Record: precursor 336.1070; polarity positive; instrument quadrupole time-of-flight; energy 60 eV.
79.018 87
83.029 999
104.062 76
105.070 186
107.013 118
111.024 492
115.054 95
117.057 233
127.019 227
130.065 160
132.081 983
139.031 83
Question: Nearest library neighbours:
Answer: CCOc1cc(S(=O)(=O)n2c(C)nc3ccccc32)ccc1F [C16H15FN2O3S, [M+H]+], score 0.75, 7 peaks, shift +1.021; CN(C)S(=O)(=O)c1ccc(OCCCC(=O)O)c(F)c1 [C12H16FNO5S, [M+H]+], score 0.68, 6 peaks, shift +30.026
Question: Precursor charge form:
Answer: [M+H]+
Question: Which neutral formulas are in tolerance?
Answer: C17H18FNO3S (+1.7 ppm), C12H14ClN9O (-3.8 ppm), C15H17F4NOS (+9.0 ppm); 74 CHNOPSFCl formulas within 10 ppm
Question: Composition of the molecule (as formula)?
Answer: C17H18FNO3S
Question: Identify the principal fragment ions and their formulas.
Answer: 132.081 C9H10N+; 111.024 C6H4FO+; 83.029 C5H4F+
Question: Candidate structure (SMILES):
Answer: CCOc1cc(S(=O)(=O)N2CCc3ccccc3C2)ccc1F
